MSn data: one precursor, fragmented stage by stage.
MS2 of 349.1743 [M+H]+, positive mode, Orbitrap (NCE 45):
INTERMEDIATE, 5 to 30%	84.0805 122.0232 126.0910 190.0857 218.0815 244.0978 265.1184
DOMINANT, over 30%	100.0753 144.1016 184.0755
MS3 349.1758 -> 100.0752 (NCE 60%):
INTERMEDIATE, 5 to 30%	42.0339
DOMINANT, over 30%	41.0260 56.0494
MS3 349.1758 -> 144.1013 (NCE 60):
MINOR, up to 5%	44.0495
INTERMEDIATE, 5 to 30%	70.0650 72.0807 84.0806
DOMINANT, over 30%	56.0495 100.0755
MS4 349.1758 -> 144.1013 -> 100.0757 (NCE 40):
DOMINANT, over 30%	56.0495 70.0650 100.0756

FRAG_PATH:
C18H25N2O5+ -(C13H15NO4)-> C5H10NO+
C18H25N2O5+ -(C11H11NO3)-> C7H14NO2+ -(C2H4O)-> C5H10NO+
- Determine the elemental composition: C18H24N2O5
- Structure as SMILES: COC(=O)Cc1c[nH]c2ccc(OCC(O)CN3CCOCC3)cc12
- Give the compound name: methyl {5-[2-hydroxy-3-(4-morpholinyl)propoxy]-1H-indol-3-yl}acetate
